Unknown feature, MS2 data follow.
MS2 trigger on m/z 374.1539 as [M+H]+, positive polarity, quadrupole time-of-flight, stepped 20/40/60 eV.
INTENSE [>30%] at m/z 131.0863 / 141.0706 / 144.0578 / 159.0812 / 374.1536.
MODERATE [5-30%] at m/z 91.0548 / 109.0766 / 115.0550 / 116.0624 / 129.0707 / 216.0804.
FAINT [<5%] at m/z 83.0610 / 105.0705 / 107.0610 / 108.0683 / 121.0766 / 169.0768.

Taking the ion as [M+H]+, the neutral mass is 374.1539 - 1.0073 = 373.1466 Da.
Mass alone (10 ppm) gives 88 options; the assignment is C19H23N3O3S, error +1.6 ppm, RDBE 10.
Major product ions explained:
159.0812 C11H11O+, loss of C8H13N3O2S
144.0578 C5H10N3S+, loss of C14H14O3
141.0706 C11H9+, loss of C8H15N3O3S
131.0863 C10H11+, loss of C9H13N3O3S
116.0624 C9H8+, loss of C10H16N3O3S
115.0550 C9H7+, loss of C10H17N3O3S
91.0548 C7H7+, loss of C12H17N3O3S; benzyl/tropylium
The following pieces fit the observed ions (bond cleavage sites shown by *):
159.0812 *C(=O)C1CC1c1ccccc1C
131.0863 *C1CC1c1ccccc1C
116.0624 *c1ccccc1C1CC1*
115.0550 *c1ccccc1C1CC1*
Pretty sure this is 3-(1-methyl-1H-pyrazol-4-yl)-4-[2-(2-methylphenyl)cyclopropanecarbonyl]-1lambda6-thiomorpholine-1,1-dione, C19H23N3O3S, SMILES Cc1ccccc1C1CC1C(=O)N1CCS(=O)(=O)CC1c1cnn(C)c1.
